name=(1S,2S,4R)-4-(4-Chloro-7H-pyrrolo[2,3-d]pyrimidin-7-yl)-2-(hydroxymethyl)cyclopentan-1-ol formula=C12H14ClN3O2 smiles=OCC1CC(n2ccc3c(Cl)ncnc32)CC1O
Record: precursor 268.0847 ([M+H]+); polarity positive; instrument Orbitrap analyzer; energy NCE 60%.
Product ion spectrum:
major	154.017,79.054,118.040
moderate	67.054,95.049,136.050,77.038,105.044
minor	69.070,41.038,97.065,55.018
